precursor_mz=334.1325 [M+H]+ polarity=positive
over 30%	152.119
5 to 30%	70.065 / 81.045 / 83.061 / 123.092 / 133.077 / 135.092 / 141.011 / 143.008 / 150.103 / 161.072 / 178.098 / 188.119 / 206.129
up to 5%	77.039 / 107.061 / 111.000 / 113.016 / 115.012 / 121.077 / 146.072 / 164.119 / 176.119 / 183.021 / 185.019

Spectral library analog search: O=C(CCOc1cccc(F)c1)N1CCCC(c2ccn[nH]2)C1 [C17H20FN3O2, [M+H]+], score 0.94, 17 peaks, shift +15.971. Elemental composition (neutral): C17H20ClN3O2. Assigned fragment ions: 188.119 C11H14N3+, 152.119 C8H14N3+, 141.011 C7H6ClO+, 135.092 C8H11N2+, 123.092 C7H11N2+. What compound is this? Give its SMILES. O=C(CCOc1ccccc1Cl)N1CCCC(c2ccn[nH]2)C1. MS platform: Bruker timsTOF Pro 2. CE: 40 eV. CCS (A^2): 168.2.
